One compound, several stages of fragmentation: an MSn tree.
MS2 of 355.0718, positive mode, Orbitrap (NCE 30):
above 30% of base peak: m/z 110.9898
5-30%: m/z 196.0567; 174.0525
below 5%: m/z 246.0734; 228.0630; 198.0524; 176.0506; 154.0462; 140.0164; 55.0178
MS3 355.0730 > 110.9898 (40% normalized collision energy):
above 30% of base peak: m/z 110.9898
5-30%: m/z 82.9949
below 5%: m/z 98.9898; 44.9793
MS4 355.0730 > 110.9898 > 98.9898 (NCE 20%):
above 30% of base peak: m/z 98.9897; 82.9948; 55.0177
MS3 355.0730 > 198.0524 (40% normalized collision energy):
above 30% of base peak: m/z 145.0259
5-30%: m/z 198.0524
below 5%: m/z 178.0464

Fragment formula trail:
C16H14F3N2O2S+ -(C11H11F3N2O)-> C5H3OS+ -(C)-> C4H3OS+
C16H14F3N2O2S+ -(C6H7NO2S)-> C10H7F3N+
{"adduct": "[M+H]+", "formula": "C16H13F3N2O2S", "smiles": "c1(C(=O)N2CC(C(=O)Nc3ccccc3C(F)(F)F)C2)cccs1"}
